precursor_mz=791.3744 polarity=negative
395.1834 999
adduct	[2M-H]-
neutral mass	396.1910
formula	C20H24N6O3
precursor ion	C40H47N12O6-
fragments	395.1834 C20H23N6O3-
instrument	Bruker timsTOF Pro 2
collision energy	20 eV
ccs	268.5
